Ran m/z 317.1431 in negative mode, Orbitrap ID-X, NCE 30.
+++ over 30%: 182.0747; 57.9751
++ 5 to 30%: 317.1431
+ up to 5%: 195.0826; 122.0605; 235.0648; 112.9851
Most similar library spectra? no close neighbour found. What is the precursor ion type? [M-H]-. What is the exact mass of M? 318.1514. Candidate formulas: C14H24FN2O3P (-1.5 ppm), C17H23N2O2P (+2.1 ppm), C16H22N4OS (-3.3 ppm); 17 CHNOPSFCl formulas within 5 ppm. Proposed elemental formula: C16H22N4OS. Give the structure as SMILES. O(C)c1cccc(NCc2n[nH]c(=S)n2C2CCCCC2)c1.
